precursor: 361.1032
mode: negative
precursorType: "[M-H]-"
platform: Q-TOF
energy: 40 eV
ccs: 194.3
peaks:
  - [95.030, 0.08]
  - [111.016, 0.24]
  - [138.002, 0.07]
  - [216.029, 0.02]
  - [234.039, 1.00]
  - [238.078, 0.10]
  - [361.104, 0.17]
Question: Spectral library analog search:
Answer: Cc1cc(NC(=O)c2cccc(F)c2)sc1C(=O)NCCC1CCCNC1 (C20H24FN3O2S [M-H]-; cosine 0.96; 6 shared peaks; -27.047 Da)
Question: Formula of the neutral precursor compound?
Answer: C18H19FN2O3S
Question: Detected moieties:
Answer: amide; benzene ring; thiophene; aryl fluoride
Question: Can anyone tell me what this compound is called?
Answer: 5-(3-fluorobenzamido)-3-methyl-N-[(oxolan-3-yl)methyl]thiophene-2-carboxamide
Question: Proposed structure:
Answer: Cc1cc(NC(=O)c2cccc(F)c2)sc1C(=O)NCC1CCOC1
